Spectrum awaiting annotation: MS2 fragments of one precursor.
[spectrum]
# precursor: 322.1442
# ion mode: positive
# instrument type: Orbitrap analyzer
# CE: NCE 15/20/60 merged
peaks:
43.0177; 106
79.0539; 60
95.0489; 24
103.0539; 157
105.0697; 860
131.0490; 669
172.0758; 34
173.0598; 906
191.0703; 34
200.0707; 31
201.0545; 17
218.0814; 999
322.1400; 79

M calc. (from [M+H]+): 322.1442 - 1.0073 = 321.1369 Da
Formula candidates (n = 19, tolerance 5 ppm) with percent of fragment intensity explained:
C20H19NO3 +1.3 ppm, 100%
C17H20FNO4 -2.2 ppm, 100%
C10H17F2N7O3 +2.6 ppm, 83%
Tie-break: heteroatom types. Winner C20H19NO3 (+1.3 ppm, RDBE 12); runner-up C17H20FNO4 needs more element kinds.
Identify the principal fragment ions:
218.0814 C12H12NO3+, loss of C8H8
200.0707 C12H10NO2+, loss of C8H10O
173.0598 C11H9O2+, loss of C9H11NO
172.0758 C11H10NO+, loss of C9H10O2
131.0490 C9H7O+, loss of C11H13NO2
105.0697 C8H9+, loss of C12H11NO3
103.0539 C8H7+, loss of C12H13NO3
79.0539 C6H7+, loss of C14H13NO3
43.0177 C2H3O+, loss of C18H17NO2
Likely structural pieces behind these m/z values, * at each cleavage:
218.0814 *N1C(=O)C(O)=C(C(C)=O)C1c1ccccc1
173.0598 *C(O)=C(C(C)=O)C(*)c1ccccc1
105.0697 *C(C)c1ccccc1
103.0539 *C(C)c1ccccc1
The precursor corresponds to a C20H19NO3 species with structure CC(=O)C1=C(O)C(=O)N(C(C)c2ccccc2)C1c1ccccc1.
